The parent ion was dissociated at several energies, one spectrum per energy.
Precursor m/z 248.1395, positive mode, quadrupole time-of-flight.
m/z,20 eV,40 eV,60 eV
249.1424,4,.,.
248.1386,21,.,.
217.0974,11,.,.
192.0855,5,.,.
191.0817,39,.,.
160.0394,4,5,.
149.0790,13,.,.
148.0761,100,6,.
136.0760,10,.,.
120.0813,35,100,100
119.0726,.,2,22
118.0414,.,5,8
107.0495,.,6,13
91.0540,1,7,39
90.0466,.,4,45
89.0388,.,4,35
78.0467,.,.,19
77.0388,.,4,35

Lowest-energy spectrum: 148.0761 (C9H10NO+) on top. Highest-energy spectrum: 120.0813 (C8H10N+) on top.
ADDUCT	[M+H]+
FRAGMENTS	217.0974 C12H13N2O2+, 191.0817 C10H11N2O2+, 148.0761 C9H10NO+, 136.0760 C8H10NO+, 120.0813 C8H10N+, 119.0726 C8H9N+, 107.0495 C7H7O+, 91.0540 C7H7+
FORMULA	C13H17N3O2
SMILES	C=CCNC(=O)NCc1ccc(C(=O)NC)cc1
NAME	N-methyl-4-({[(prop-2-en-1-yl)carbamoyl]amino}methyl)benzamide
